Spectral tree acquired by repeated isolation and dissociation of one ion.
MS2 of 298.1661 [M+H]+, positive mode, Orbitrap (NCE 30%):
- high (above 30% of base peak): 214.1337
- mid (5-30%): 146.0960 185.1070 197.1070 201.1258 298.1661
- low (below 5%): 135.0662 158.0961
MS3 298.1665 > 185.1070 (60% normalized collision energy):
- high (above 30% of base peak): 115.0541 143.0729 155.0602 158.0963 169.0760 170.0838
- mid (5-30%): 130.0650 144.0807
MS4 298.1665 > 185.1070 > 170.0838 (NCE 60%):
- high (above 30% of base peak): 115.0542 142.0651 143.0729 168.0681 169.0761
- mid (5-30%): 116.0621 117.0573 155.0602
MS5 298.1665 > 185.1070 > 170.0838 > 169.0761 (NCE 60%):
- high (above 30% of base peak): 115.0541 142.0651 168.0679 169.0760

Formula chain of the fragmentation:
C16H20N5O+ -(C4H7N3O)-> C12H13N2+ -(CH3)-> C11H10N2+ -(H)-> C11H9N2+
Question: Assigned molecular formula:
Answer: C16H19N5O
Question: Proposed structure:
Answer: Cc1c(NCc2noc(C)n2)cnn1-c1cc(C)ccc1C
